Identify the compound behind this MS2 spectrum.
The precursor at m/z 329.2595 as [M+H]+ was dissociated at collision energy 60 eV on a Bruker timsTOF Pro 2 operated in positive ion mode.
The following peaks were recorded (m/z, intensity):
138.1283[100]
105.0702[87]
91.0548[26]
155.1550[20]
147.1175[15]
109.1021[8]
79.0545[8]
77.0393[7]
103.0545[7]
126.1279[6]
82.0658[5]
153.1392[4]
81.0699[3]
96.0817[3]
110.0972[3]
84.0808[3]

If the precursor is [M+H]+, then M = 329.2595 - 1.0073 = 328.2522 Da.
Mass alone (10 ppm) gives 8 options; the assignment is C21H32N2O, error +2.3 ppm, RDBE 7.
Proposed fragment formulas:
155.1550 C9H19N2+, loss of C12H14O
147.1175 C11H15+, loss of C10H18N2O
138.1283 C9H16N+, loss of C12H17NO
109.1021 C8H13+, loss of C13H20N2O
105.0702 C8H9+, loss of C13H24N2O
91.0548 C7H7+, loss of C14H26N2O; benzyl/tropylium
79.0545 C6H7+, loss of C15H26N2O
Annotated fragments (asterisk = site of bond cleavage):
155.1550 *N1CCC(C2CCNC2)CC1
147.1175 *Cc1ccc(CC(C)C)cc1
138.1283 *CCC(CC*)C1CCNC1
105.0702 *Cc1ccc(C*)cc1
Confirmed: CC(C)Cc1ccc(CC(=O)N2CCC(C3CCNC3)CC2)cc1 (C21H32N2O).
